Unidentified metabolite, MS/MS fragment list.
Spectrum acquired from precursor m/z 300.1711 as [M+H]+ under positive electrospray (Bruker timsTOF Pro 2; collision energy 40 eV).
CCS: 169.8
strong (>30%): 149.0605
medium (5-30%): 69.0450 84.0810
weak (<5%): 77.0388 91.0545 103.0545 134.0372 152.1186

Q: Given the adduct [M+H]+, what is the neutral mass? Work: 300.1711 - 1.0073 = 299.1638 Da.
Formula: C17H21N3O2, +1.5 ppm, RDBE 9 (one of 23 candidates at 10 ppm).
Key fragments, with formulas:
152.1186 C8H14N3+, loss of C9H8O2
149.0605 C9H9O2+, loss of C8H13N3
84.0810 C5H10N+, loss of C12H12N2O2; tetrahydropyridinium (piperidine type)
69.0450 C3H5N2+, loss of C14H17NO2
The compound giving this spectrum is 5-ethyl-2-[4-(1H-imidazol-1-yl)piperidine-1-carbonyl]phenol, C17H21N3O2, SMILES CCc1ccc(C(=O)N2CCC(n3ccnc3)CC2)c(O)c1.
